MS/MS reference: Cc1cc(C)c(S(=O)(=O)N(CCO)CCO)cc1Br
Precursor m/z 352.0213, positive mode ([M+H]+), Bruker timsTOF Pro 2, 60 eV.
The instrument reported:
70.065 : 15
74.061 : 12
77.039 : 26
78.047 : 59
88.074 : 3
92.065 : 2
103.055 : 60
104.062 : 100
182.981 : 8
182.986 : 2
184.978 : 19
